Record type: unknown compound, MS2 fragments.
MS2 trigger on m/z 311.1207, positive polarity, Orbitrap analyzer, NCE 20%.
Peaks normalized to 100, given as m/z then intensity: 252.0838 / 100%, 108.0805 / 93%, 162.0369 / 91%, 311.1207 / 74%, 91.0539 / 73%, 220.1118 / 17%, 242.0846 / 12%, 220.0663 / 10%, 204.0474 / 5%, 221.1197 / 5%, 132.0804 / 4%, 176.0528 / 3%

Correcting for [M+H]+, the parent compound comes out at 311.1207 - 1.0073 = 310.1134 Da.
Searched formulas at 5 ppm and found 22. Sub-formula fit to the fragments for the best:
C8H16F2N8OS -0.5 ppm, 97%
C18H18N2OS -1.8 ppm, 97%
C11H15FN8S +3.2 ppm, 93%
Rather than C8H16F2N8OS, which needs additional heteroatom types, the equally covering C18H18N2OS is selected (-1.8 ppm, RDBE 11).
MS2 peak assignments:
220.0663 C11H12N2OS+, loss of C7H7
204.0474 C11H10NOS+, loss of C7H9N
162.0369 C9H8NS+, loss of C9H11NO
132.0804 C9H10N+, loss of C9H9NOS
108.0805 C7H10N+, loss of C11H9NOS
91.0539 C7H7+, loss of C11H12N2OS; benzyl/tropylium
Portions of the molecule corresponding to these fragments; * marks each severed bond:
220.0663 *NC(=O)CSc1cn(C)c2ccccc12
204.0474 *C(=O)CSc1cn(C)c2ccccc12
162.0369 *Sc1cn(C)c2ccccc12
132.0804 *c1cn(C)c2ccccc12
Spectrum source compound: c1ccc(CNC(=O)CSc2cn(C)c3ccccc23)cc1, C18H18N2OS.
